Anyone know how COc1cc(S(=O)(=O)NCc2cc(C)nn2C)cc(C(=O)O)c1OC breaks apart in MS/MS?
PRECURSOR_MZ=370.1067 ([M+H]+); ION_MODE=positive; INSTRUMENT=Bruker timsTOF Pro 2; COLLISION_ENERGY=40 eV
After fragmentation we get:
95.061,8 (C5H7N2+)
97.077,24 (C5H9N2+)
109.077,100 (C6H9N2+)
122.037,6
124.088,28 (C6H10N3+)
137.060,6 (C8H9O2+)
150.032,8
151.075,3
153.055,3 (C8H9O3+)
164.048,6
165.055,31 (C9H9O3+)
166.027,13
179.071,6
181.050,59 (C9H9O4+)
197.045,5
229.017,12 (C9H9O5S+)
244.028,16 (C9H10NO5S+)
245.012,4 (C9H9O6S+)
256.028,3 (C10H10NO5S+)
352.098,33 (C15H18N3O5S+)
CCS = 174.9
